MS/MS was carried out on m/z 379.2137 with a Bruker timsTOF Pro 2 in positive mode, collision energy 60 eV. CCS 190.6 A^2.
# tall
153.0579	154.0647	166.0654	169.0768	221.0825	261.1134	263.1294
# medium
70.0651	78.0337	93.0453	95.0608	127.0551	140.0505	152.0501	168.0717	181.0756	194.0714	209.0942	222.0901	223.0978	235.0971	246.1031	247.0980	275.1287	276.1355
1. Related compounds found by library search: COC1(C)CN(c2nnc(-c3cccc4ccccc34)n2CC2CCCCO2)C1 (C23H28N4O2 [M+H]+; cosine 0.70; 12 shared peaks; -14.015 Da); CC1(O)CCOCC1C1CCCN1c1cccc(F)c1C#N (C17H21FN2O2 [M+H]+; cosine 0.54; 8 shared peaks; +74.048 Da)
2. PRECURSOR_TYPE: [M+H]+
3. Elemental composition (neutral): C22H26N4O2
4. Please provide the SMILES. c1ccc2c(-c3nnc(N4CCC(OC)C4)n3CC3CCOC3)cccc2c1
5. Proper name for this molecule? 3-[(3S)-3-methoxypyrrolidin-1-yl]-5-(naphthalen-1-yl)-4-[(oxolan-3-yl)methyl]-4H-1,2,4-triazole
